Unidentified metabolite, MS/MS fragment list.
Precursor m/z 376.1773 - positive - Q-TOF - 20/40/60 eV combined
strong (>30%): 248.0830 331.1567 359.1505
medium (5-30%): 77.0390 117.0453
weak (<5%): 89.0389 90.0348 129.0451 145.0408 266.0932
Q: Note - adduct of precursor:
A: [M+H]+
Q: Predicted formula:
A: C21H21N5O2
Q: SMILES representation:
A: NC(=O)C1CCCCN1C(=O)c1nc(-c2ccccc2)n(-c2ccccc2)n1
